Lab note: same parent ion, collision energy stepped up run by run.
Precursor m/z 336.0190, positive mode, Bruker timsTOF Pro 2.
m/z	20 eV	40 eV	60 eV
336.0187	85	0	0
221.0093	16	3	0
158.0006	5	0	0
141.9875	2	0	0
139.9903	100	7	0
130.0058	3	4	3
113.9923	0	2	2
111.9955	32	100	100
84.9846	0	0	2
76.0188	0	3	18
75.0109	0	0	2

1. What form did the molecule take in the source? [M+H]+
2. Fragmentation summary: 221.0093 C8H5ClF3N2+; 139.9903 C6H3ClNO+
3. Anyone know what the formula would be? C12H9ClF3N3OS
4. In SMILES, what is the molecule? Cc1csc(N(CC(F)(F)F)C(=O)c2cc(Cl)ccn2)n1
5. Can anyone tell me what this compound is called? 4-chloro-N-(4-methyl-1,3-thiazol-2-yl)-N-(2,2,2-trifluoroethyl)pyridine-2-carboxamide
